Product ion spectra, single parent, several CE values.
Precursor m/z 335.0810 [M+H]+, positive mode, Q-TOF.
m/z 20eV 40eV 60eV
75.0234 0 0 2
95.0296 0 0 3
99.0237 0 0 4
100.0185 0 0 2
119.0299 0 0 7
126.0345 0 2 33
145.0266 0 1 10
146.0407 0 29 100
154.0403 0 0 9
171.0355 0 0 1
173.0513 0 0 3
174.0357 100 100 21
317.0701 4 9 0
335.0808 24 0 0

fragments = 174.0357 C10H5FNO+
formula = C17H10F4N2O
smiles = c1c(F)cc(C(=O)Nc2ccc(C(F)(F)F)cc2)c2ncccc12
